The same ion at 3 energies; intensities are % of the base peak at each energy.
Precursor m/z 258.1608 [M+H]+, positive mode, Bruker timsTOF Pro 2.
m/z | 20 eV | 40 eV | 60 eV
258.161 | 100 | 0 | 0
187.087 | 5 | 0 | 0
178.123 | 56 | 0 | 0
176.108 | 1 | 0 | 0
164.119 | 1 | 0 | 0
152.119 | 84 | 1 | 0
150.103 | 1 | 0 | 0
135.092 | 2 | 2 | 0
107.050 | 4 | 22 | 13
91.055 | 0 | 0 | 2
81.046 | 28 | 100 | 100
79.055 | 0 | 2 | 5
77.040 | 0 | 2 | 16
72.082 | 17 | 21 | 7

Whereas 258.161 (C15H20N3O+) is the most intense fragment under gentle conditions, 81.046 (C4H5N2+) prevails under harsh ones.
Determine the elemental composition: C15H19N3O. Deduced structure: CC1(C)CN(Cc2c[nH]cn2)Cc2ccccc2O1.
